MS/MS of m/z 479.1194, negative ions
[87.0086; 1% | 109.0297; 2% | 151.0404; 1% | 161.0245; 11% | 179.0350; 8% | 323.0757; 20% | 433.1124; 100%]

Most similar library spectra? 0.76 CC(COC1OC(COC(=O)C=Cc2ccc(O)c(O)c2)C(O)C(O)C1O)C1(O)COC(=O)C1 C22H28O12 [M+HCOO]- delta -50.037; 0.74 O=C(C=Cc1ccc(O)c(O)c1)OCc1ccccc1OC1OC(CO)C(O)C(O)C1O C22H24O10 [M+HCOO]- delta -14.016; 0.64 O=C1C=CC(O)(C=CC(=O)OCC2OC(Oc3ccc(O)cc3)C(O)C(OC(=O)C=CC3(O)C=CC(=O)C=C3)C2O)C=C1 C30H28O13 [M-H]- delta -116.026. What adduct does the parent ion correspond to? [M+HCOO]-. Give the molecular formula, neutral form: C21H22O10. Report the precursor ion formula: C22H23O12-. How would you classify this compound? Lipids and lipid-like molecules > Saccharolipids. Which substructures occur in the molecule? ester, ketone, phenol, alcohol, glycoside, benzene ring. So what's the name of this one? Robustaside D. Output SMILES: O=C1C=CC(O)(C=CC(=O)OCC2OC(Oc3ccc(O)cc3)C(O)C(O)C2O)C=C1. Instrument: Orbitrap ID-X. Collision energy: NCE 15%.
